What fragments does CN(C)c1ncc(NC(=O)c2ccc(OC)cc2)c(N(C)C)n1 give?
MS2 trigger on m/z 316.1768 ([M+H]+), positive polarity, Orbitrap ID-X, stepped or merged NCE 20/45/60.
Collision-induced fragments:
mz_values = np.array([77.0386, 95.0491, 125.0597, 135.0438, 152.1057, 153.1131, 316.1767])
intensity_values = np.array([51, 41, 58, 999, 22, 33, 755])
ion = ["C6H5+", "C6H7O+", "", "C8H7O2+", "C7H12N4+", "C7H13N4+", "C16H22N5O2+"]
